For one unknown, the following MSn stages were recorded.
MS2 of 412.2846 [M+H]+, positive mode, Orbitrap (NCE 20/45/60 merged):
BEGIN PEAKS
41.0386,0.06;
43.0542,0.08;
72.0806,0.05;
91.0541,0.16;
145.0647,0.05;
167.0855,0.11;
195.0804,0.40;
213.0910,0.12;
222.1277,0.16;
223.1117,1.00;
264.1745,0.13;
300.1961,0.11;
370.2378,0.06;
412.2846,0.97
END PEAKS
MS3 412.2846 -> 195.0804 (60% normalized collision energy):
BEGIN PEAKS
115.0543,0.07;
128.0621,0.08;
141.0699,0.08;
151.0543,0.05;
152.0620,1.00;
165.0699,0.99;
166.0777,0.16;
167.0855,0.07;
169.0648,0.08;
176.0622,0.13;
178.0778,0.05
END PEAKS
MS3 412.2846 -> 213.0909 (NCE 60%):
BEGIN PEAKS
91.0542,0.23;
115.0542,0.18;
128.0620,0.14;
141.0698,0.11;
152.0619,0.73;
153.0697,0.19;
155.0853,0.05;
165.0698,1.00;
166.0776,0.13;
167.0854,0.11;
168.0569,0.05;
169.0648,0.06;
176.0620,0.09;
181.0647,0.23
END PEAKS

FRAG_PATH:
C26H38NO3+ -(C12H27NO2)-> C14H11O+
C26H38NO3+ -(C12H25NO)-> C14H13O2+
{"formula": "C26H37NO3", "class": "Benzene and substituted derivatives / Diphenylmethanes", "name": "Fesoterodine", "smiles": "CC(C)C(=O)Oc1ccc(CO)cc1C(CCN(C(C)C)C(C)C)c1ccccc1"}
